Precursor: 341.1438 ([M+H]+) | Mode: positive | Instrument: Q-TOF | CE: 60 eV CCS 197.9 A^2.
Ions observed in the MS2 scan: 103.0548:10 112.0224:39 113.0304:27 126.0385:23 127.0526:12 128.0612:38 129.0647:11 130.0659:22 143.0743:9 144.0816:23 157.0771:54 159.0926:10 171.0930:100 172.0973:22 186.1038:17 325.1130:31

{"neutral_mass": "340.1358", "fragments": "325.1130 C17H17N4OS+, 186.1038 C11H12N3+, 171.0930 C11H11N2+, 159.0926 C10H11N2+, 157.0771 C10H9N2+, 126.0385 C6H8NS+, 113.0304 C5H7NS+, 112.0224 C5H6NS+", "formula": "C18H20N4OS", "groups": "amide, benzene ring, pyrazole, thiazole", "smiles": "CC(C)c1ncc(C(=O)NCc2ccc(-c3ccnn3C)cc2)s1"}
